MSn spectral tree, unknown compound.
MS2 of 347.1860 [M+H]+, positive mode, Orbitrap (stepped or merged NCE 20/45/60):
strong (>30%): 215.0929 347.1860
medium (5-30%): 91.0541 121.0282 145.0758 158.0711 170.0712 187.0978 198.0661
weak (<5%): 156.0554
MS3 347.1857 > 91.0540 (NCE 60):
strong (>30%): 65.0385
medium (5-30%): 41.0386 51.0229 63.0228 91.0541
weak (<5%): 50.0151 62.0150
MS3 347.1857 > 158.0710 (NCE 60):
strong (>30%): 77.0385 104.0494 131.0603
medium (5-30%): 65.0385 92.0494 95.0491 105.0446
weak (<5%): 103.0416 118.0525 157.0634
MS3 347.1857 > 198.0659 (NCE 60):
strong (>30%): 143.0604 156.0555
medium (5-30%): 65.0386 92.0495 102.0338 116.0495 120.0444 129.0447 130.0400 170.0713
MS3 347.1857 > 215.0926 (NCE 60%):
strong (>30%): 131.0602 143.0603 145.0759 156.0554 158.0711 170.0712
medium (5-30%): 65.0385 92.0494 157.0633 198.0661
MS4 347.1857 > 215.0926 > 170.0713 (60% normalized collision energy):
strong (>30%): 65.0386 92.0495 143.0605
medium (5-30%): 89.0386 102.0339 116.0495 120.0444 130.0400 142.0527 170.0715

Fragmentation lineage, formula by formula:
C21H23N4O+ -(C14H16N4O)-> C7H7+
C21H23N4O+ -(C12H15NO)-> C9H8N3+
C21H23N4O+ -(C10H15N)-> C11H8N3O+
C21H23N4O+ -(C10H12)-> C11H11N4O+ -(CH3NO)-> C10H8N3+
Question: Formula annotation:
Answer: C21H22N4O
Question: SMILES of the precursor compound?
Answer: CC(CCc1ccccc1)N1CC(O)=C(c2nc3ccccc3[nH]2)C1=N
